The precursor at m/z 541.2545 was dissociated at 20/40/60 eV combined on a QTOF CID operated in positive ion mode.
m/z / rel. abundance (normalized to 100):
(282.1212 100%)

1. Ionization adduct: [2M+Na]+
2. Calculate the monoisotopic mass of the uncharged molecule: 259.1321
3. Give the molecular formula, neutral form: C14H17N3O2
4. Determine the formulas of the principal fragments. 282.1212 C14H17N3NaO2+
